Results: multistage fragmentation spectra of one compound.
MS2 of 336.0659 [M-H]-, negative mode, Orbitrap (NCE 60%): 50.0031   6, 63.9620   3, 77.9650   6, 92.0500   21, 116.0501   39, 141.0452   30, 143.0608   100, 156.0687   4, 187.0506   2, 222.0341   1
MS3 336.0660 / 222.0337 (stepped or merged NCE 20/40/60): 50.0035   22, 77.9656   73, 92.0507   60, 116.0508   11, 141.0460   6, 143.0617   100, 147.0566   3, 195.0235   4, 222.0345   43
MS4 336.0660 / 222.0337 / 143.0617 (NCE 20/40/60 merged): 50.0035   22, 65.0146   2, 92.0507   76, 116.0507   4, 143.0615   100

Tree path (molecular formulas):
C14H14N3O5S-, minus C5H6O3 gives C9H8N3O2S-, minus HNO2S gives C9H7N2-
{"formula": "C14H15N3O5S", "smiles": "O=C(O)C1(NS(=O)(=O)c2cnn(-c3ccccc3)c2)CCOC1"}
